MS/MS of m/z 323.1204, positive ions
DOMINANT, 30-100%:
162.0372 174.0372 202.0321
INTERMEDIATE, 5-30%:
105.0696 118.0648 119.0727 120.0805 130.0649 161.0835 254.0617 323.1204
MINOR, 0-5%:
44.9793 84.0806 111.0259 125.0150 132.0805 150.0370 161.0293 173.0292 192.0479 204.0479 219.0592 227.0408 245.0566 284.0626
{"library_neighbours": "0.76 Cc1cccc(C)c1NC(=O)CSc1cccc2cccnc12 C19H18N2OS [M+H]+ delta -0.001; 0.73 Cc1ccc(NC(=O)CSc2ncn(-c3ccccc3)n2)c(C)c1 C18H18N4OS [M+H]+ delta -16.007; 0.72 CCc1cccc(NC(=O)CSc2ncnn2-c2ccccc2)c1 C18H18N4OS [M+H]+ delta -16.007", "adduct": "[M+H]+", "candidate_formulas": "C11H14N8O4 (-2.1 ppm), C19H18N2OS (-2.7 ppm), C13H23ClN2O3S (+4.1 ppm); 32 CHNOPSFCl formulas within 5 ppm", "formula": "C19H18N2OS", "fragments": "202.0321 C11H8NOS+, 174.0372 C10H8NS+, 162.0372 C9H8NS+", "groups": "amide, thioether, benzene ring, indole", "smiles": "c1cccc2c1N(C(=O)CSc1cn(C)c3ccccc13)CC2", "instrument": "Orbitrap ID-X", "collision_energy": "NCE 20/30/60 merged"}
